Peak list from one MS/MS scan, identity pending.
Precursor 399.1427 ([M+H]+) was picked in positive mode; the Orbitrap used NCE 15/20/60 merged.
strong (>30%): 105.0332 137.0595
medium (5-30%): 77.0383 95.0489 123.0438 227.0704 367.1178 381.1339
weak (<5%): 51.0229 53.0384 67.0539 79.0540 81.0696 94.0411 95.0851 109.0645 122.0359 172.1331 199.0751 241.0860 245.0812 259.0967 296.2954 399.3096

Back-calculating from [M+H]+, 399.1427 - 1.0073 yields a neutral mass of 398.1354 Da.
5 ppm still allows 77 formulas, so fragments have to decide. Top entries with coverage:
C16H29ClFN2O2PS -1.4 ppm, 96%
C12H20F2N6O7 -1.8 ppm, 99%
C20H24F2O4S -2.3 ppm, 99%
C10H23ClN10O3S -2.4 ppm, 99%
C22H22O7 -2.8 ppm, 99%
Result: C22H22O7 (-2.8 ppm, RDBE 12). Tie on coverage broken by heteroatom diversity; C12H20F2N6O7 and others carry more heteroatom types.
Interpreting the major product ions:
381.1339 C22H21O6+, loss of water (H2O)
367.1178 C21H19O6+, loss of methanol (CH4O)
241.0860 C15H13O3+, loss of C7H10O4
227.0704 C14H11O3+, loss of C8H12O4
137.0595 C8H9O2+, loss of C14H14O5
123.0438 C7H7O2+, loss of C15H16O5
105.0332 C7H5O+, loss of C15H18O6; benzoyl
95.0489 C6H7O+, loss of C16H16O6
77.0383 C6H5+, loss of C16H18O7; phenyl
Compound: COC1C=C(COC(=O)c2ccccc2)C(O)C(OC(=O)c2ccccc2)C1O; Formula: C22H22O7
Is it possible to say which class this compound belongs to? Benzenoids > Benzene and substituted derivatives > Benzoic acids and derivatives
